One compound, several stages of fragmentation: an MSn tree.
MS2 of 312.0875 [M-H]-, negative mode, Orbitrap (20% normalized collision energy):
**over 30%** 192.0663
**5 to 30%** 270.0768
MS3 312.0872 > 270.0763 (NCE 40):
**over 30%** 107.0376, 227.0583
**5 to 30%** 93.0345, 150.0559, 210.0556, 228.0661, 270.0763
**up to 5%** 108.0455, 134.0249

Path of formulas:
C17H14NO5- -(C2H2O)-> C15H12NO4-
FORMULA	C17H15NO5
SMILES	c1cc(OC2(C)OC(=O)c3ccccc3O2)ccc1NC(C)=O
NAME	Parcetasal
